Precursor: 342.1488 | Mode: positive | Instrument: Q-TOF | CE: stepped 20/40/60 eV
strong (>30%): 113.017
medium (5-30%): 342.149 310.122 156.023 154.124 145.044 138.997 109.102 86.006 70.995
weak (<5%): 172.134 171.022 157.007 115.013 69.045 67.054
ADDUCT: [M+H]+
NEUTRAL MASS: 341.1409
FORMULA: C15H23N3O4S
SMILES: COCc1csc(NC(=O)NC(C)C2CC(C(=O)O)C2(C)C)n1
